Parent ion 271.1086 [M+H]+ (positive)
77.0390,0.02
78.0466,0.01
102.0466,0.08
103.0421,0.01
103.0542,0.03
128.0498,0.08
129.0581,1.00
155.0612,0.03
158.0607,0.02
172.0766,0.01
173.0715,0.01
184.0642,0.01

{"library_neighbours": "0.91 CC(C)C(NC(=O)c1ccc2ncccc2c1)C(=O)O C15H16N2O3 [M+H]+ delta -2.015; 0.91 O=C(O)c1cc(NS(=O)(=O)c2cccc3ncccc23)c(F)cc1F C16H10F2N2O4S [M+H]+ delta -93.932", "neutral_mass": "270.1004", "candidate_formulas": "C13H19O4P (-2.9 ppm), C15H14N2O3 (+3.3 ppm), C11H20ClFO4 (-7.7 ppm), C10H20F2N2S2 (-8.4 ppm); 28 CHNOPSFCl formulas within 10 ppm", "formula": "C15H14N2O3", "precursor_ion": "C15H15N2O3+", "fragments": "129.0581 C9H7N+; 128.0498 C9H6N+", "diagnostic_ions": "77.0390 = phenyl", "smiles": "O=C(NC1(C(=O)O)CCC1)c1ccc2ncccc2c1", "instrument": "Bruker timsTOF Pro 2", "collision_energy": "60 eV", "ccs": "167.3"}
